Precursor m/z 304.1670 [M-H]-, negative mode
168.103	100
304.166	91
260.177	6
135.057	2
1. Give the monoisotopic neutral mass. 305.1739
2. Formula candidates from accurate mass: C16H23N3O3 (+1.1 ppm), C14H25F2N3S (+1.8 ppm), C14H28NO4P (-4.3 ppm), C11H23F4N3O2 (+5.4 ppm); 16 CHNOPSFCl formulas within 10 ppm
3. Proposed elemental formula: C16H23N3O3
4. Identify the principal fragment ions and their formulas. 260.177 C15H22N3O-, 168.103 C9H14NO2-
5. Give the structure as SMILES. Cn1nccc1CCC(=O)N1C(C(=O)O)CC2CCCCC21
6. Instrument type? Bruker timsTOF Pro 2
7. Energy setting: 20 eV
8. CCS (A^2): 174.2
